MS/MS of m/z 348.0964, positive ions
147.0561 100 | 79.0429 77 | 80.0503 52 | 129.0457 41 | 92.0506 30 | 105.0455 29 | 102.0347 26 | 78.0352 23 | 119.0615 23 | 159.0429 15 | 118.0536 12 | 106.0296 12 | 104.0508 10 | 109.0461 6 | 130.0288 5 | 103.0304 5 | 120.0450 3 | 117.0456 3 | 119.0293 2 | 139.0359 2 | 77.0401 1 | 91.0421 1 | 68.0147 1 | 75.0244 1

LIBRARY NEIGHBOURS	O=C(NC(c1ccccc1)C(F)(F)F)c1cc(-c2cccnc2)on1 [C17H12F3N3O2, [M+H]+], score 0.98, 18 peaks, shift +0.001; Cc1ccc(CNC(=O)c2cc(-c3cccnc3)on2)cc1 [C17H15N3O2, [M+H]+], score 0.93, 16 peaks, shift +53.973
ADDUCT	[M+H]+
CANDIDATE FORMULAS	C17H12F3N3O2 (+2.8 ppm), C12H15F2N5O3S (+7.9 ppm), C9H20ClFN5O4P (-9.9 ppm); 89 CHNOPSFCl formulas within 10 ppm
FORMULA	C17H12F3N3O2
SMILES	O=C(NCc1cccc(C(F)(F)F)c1)c1cc(-c2cccnc2)on1
INSTRUMENT	Bruker timsTOF Pro 2
COLLISION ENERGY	60 eV
CCS	194.2
